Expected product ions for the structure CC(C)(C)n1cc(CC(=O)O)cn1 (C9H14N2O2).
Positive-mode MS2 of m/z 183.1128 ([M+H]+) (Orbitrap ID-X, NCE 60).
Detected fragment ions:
| m/z | Int. |
| :--- | :--- |
| 81.045 | 100 |
| 57.070 | 14 |
| 54.034 | 7 |
| 127.051 | 5 |
| 41.039 | 3 |
